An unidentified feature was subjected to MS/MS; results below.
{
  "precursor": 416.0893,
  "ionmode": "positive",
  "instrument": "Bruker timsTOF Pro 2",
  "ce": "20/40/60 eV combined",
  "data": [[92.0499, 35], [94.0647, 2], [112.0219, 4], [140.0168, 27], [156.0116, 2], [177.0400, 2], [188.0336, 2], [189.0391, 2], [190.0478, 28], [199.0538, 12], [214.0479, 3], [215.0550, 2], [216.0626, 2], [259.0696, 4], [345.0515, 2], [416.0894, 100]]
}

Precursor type [M+H]+; M(neutral) = 416.0893 - 1.0073 = 415.0820 Da.
227 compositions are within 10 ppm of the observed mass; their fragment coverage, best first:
C11H16ClF2N7O6 +0.4 ppm, 100%
C15H10F5N7O2 +1.0 ppm, 100%
C17H16F3N3O4S +1.6 ppm, 100%
C18H12F3N7S -1.6 ppm, 100%
NOTE: C17H16F3N3O4S and C15H10F5N7O2 tie on coverage -> reporting C17H16F3N3O4S (+1.6 ppm, RDBE 10)
Fragment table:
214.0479 C10H7F3NO+, loss of C7H10N2O3S
199.0538 C8H11N2O2S+, loss of C9H6F3NO2
190.0478 C8H7F3NO+, loss of C9H10N2O3S
140.0168 C6H6NOS+, loss of C11H11F3N2O3
112.0219 C5H6NS+, loss of C12H11F3N2O4
92.0499 C6H6N+, loss of C11H11F3N2O4S
Rough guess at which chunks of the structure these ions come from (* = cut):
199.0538 *CC(*)NS(=O)(=O)c1ccc(C)nc1
190.0478 *CN(*)c1cccc(OC(F)(F)F)c1
92.0499 *c1ccc(C)nc1
Best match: Cc1ccc(S(=O)(=O)NC2CCN(c3cccc(OC(F)(F)F)c3)C2=O)cn1 [C17H16F3N3O4S]
